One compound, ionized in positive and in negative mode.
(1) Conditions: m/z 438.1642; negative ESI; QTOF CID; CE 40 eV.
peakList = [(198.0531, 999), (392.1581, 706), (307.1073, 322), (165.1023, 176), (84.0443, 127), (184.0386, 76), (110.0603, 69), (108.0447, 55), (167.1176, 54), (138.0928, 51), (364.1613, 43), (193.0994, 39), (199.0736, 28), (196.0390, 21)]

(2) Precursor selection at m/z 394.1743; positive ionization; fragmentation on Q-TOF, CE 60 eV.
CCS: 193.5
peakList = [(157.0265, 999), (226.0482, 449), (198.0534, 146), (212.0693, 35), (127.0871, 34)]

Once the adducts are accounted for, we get 393.1660 from 438.1642 as [M+HCOO]-, 393.1670 from 394.1743 as [M+H]+.
FORMULA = C20H22F3N3O2
FRAGMENTS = from the [M+H]+ precursor, 226.0482 C11H7F3NO+; 198.0534 C10H7F3N+; 127.0871 C6H11N2O+
SMILES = Cn1c(C(=O)N2CCC(NC(=O)C3CC3)CC2)cc2cc(C(F)(F)F)ccc21
